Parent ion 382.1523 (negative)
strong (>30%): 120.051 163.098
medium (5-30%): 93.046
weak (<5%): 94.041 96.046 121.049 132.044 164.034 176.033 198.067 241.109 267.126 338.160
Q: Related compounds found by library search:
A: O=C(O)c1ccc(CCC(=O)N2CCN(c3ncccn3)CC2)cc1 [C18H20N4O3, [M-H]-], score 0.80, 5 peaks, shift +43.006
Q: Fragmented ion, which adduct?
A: [M-H]-
Q: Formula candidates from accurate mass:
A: C19H21N5O4 (+0.6 ppm), C16H25ClF3N3O2 (+2.2 ppm), C13H23F2N5O6 (-5.4 ppm), C14H19F2N9O2 (-8.9 ppm), C20H19F2N5O (+9.9 ppm); 83 CHNOPSFCl formulas within 10 ppm
Q: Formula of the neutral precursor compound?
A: C19H21N5O4
Q: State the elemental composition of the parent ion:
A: C19H20N5O4-
Q: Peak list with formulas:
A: 163.098 C8H11N4-; 94.041 C4H4N3-; 93.046 C5H5N2-
Q: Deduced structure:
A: O=C(O)c1cccc(C(=O)NCCC(=O)N2CCN(c3ncccn3)CC2)c1
Q: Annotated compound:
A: 3-({3-oxo-3-[4-(pyrimidin-2-yl)piperazin-1-yl]propyl}carbamoyl)benzoic acid
Q: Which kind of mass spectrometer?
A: Bruker timsTOF Pro 2
Q: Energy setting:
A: 40 eV
Q: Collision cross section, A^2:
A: 188.8
